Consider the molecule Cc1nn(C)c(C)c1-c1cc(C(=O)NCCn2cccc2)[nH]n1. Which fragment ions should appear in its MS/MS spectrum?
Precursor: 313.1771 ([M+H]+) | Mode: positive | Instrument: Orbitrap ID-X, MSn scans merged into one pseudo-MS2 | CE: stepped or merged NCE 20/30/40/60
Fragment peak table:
131.060,20
147.092,29
202.109,54
203.093,96
246.135,100
295.167,56
313.177,89
